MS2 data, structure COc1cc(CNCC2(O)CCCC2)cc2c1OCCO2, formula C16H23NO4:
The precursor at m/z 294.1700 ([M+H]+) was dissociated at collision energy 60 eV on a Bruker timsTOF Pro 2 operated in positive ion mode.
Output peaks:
major: 77.039 [C6H5+]	92.026 [C6H4O+]	120.021 [C7H4O2+]	153.055 [C8H9O3+]	179.071 [C10H11O3+]. moderate: 91.055 [C7H7+]	110.037 [C6H6O2+]	138.032.
